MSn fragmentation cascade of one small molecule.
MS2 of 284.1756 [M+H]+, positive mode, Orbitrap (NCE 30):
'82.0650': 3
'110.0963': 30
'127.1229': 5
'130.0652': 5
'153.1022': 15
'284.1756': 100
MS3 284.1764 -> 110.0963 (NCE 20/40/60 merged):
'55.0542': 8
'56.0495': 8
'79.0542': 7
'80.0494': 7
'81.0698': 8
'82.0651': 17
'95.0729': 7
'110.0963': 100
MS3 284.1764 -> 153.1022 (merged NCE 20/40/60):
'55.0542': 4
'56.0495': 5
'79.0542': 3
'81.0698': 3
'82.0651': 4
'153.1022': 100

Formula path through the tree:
C17H22N3O+ -(C10H10N2O)-> C7H12N+
C17H22N3O+ -(C9H9N)-> C8H13N2O+
FORMULA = C17H21N3O
SMILES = O=C(Cc1c[nH]c2ccccc12)NC1CN2CCC1CC2
